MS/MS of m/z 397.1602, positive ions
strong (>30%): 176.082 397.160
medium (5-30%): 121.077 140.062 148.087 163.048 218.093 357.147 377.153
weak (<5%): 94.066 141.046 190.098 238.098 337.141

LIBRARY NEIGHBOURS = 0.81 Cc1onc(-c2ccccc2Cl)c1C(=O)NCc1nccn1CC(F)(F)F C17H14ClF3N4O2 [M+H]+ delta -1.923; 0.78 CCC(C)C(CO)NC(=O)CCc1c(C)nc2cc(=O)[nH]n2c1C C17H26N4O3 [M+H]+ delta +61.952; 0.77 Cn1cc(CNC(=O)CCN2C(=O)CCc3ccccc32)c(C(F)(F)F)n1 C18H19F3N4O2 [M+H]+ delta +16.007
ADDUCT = [M+H]+
NEUTRAL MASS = 396.1522
FORMULA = C17H19F3N6O2
SMILES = Cc1nc2cc(O)nn2c(C)c1CCC(=O)NCc1c(C(F)(F)F)cnn1C
INSTRUMENT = Bruker timsTOF Pro 2
COLLISION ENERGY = 20/40/60 eV combined
CCS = 174.6
